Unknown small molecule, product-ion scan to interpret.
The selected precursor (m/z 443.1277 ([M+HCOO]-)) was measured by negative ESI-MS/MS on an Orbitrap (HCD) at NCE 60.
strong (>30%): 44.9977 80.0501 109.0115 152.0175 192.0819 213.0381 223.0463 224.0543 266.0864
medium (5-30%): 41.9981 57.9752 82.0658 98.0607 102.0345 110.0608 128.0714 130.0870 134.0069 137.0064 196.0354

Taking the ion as [M+HCOO]-, the neutral mass is 443.1277 - 44.9982 = 398.1295 Da.
Mass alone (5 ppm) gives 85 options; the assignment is C21H22N2O4S, error -1.3 ppm, RDBE 12.
Reading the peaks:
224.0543 C14H10NS-, loss of C8H13NO6
223.0463 C14H9NS-, loss of C8H14NO6
192.0819 C14H10N-, loss of C8H13NO6S
152.0175 C7H6NOS-, loss of C15H17NO5
134.0069 C7H4NS-, loss of C15H19NO6
110.0608 C6H8NO-, loss of C16H15NO5S
102.0345 C7H4N-, loss of C15H19NO6S
82.0658 C5H8N-, loss of C17H15NO6S
80.0501 C5H6N-, loss of C17H17NO6S
The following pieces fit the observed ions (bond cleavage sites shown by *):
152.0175 *n1sc2ccccc2c1=O
Answer: C21H22N2O4S, O=C(C(c1ccccc1)n1sc2ccccc2c1=O)N1CC(CO)C(CO)C1
